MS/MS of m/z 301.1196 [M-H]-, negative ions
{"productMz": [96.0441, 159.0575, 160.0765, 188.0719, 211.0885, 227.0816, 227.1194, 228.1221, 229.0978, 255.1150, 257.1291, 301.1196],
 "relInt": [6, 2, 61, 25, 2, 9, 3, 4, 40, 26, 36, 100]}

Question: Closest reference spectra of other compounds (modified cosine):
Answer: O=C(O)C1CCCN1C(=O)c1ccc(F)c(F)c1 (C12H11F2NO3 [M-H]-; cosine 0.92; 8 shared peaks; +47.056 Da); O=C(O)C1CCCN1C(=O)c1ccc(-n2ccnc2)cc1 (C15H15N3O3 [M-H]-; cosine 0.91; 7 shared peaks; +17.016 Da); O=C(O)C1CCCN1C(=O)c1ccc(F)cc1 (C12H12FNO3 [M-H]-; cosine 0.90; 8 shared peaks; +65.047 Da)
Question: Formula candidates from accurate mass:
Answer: C16H18N2O4 (+0.7 ppm), C16H24ClFS (-0.8 ppm), C7H17F3N8S (+6.5 ppm), C12H14N8O2 (+9.6 ppm); 41 CHNOPSFCl formulas within 10 ppm
Question: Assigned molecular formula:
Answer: C16H18N2O4
Question: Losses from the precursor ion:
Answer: CO2 (carbon dioxide) to 257.1291
Question: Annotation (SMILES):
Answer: O=C(O)C1CCCN1C(=O)c1ccc(N2CCCC2=O)cc1
Question: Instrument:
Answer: Bruker timsTOF Pro 2
Question: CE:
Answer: 20/40/60 eV combined
Question: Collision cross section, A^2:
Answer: 183.8
